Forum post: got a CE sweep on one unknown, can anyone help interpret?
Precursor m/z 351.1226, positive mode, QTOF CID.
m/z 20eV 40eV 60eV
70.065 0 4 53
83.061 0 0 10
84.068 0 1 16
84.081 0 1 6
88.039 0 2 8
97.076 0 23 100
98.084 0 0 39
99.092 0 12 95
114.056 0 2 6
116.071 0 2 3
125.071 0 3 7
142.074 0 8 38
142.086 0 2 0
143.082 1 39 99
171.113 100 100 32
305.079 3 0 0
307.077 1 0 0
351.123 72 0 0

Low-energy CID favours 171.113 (C8H15N2O2+), whereas high-energy CID favours 97.076 (C5H9N2+).
{"adduct": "[M+H]+", "fragments": "171.113 C8H15N2O2+, 143.082 C6H11N2O2+, 142.074 C6H10N2O2+, 99.092 C5H11N2+, 98.084 C5H10N2+, 97.076 C5H9N2+, 84.068 C4H8N2+, 70.065 C4H8N+", "formula": "C16H19ClN4O3", "smiles": "CCOC(=O)N1CCN(Cc2nc3ccc(Cl)cc3c(=O)[nH]2)CC1"}
